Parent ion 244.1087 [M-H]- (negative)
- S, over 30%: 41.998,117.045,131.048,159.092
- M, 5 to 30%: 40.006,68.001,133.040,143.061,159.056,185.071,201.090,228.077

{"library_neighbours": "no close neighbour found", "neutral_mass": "245.1164", "candidate_formulas": "C10H19ClF3N (+0.7 ppm), C8H16ClN7 (+1.7 ppm), C13H15N3O2 (-1.8 ppm); 5 CHNOPSFCl formulas within 5 ppm", "formula": "C13H15N3O2", "fragments": "201.090 C11H11N3O-; 185.071 C11H9N2O-; 159.092 C10H11N2-; 143.061 C9H7N2-; 131.048 C7H5N3-; 117.045 C7H5N2-; 68.001 C2N2O-; 41.998 CNO-", "diagnostic_ions": "41.998 = cyanate", "class": "Benzene and substituted derivatives / Anilides", "smiles": "CC(=O)Nc1ccc(C2=NNC(=O)CC2C)cc1", "instrument": "Orbitrap ID-X", "collision_energy": "NCE 60"}
